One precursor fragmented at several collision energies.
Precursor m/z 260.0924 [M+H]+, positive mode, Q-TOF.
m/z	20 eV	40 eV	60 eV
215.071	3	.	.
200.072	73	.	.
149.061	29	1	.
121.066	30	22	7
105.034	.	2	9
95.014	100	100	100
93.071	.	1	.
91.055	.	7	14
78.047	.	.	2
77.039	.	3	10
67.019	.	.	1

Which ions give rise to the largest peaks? 200.072 C12H10NO2+; 149.061 C9H9O2+; 121.066 C8H9O+; 95.014 C5H3O2+; 91.055 C7H7+. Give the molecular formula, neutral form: C14H13NO4. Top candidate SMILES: COC(=O)C(NC(=O)c1ccoc1)c1ccccc1. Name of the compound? methyl 2-[(furan-3-yl)formamido]-2-phenylacetate.
